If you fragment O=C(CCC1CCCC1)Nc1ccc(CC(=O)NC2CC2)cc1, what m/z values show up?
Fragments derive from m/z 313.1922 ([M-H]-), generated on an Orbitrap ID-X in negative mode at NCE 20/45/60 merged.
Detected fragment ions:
313.1919:100 230.1539:15 189.1024:11 41.9980:9 229.1463:7 132.0446:4 161.0345:2
